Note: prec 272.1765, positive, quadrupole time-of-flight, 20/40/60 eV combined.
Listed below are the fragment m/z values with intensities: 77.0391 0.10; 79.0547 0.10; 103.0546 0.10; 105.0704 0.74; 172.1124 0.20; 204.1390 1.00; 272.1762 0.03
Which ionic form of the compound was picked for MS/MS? [M+H]+. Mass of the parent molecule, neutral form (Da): 271.1685. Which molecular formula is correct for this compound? C16H21N3O. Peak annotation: 204.1390 C13H18NO+; 172.1124 C12H14N+; 105.0704 C8H9+; 103.0546 C8H7+; 77.0391 C6H5+. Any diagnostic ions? 77.0391 = phenyl. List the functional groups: methoxy; tertiary amine; benzene ring; pyrrolidine; imidazole. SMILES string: c1(CCN2CC(OC)CC2c2ncc[nH]2)ccccc1.
